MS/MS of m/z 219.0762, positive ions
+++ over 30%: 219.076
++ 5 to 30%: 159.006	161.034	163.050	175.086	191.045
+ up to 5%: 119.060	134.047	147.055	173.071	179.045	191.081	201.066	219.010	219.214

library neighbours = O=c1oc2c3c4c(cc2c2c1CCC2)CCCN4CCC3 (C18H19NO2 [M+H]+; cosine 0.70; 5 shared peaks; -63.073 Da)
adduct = [M+H]+
formula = C11H10N2O3
smiles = O=C(O)c1ccc2[nH]c(=O)n(C3CC3)c2c1
instrument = Orbitrap ID-X
collision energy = NCE 20%
